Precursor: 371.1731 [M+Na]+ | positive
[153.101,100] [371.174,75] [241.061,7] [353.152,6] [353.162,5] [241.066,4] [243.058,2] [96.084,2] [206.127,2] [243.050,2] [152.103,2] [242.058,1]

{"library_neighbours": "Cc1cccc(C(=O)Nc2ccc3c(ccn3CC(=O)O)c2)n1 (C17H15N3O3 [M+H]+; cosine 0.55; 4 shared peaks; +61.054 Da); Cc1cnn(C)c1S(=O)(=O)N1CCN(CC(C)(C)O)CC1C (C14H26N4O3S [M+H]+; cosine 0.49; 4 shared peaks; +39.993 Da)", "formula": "C14H28N4O4S", "neutral_losses": "H2O (water) to 353.162", "smiles": "CCNC(=O)CN(CC)C(=O)NCC1CCN(S(C)(=O)=O)CC1", "instrument": "Bruker timsTOF Pro 2", "collision_energy": "40 eV", "ccs": "181.4"}
